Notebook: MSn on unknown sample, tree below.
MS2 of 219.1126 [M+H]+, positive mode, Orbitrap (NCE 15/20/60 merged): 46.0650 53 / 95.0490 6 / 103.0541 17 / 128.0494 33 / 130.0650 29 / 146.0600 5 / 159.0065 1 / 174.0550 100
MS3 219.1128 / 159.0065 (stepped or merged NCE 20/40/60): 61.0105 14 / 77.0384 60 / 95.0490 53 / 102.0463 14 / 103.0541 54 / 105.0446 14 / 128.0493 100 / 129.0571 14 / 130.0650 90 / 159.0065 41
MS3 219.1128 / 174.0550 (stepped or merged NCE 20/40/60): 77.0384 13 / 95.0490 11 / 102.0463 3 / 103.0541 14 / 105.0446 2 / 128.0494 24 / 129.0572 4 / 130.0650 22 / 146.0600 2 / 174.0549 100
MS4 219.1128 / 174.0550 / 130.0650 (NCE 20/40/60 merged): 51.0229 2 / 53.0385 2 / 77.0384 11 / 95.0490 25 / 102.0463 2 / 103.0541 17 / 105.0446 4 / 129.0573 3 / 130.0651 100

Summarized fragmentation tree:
C12H15N2O2+, minus C2H7N gives C10H8NO2+, minus CO2 gives C9H8N+
formula	C12H14N2O2
class	Organoheterocyclic compounds > Indoles and derivatives
smiles	CN(C)Cc1c[nH]c2cc(C(=O)O)ccc12
